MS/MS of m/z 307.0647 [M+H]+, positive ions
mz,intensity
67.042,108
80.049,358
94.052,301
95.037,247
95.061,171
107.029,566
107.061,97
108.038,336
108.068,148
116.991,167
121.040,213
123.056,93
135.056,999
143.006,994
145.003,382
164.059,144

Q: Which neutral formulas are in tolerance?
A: C15H12ClFN2O2 (+0.9 ppm), C7H10F4N4O5 (-4.3 ppm), C11H16FN2O3PS (-9.5 ppm); 71 CHNOPSFCl formulas within 10 ppm
Q: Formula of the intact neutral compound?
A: C15H12ClFN2O2
Q: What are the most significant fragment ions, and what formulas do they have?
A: 143.006 C7H5ClF+, 135.056 C7H7N2O+, 107.029 C7H4F+
Q: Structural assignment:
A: O=C1COc2cc(NCc3ccc(F)c(Cl)c3)ccc2N1
Q: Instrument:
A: Bruker timsTOF Pro 2
Q: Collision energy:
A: 60 eV
Q: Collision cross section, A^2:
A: 172.1
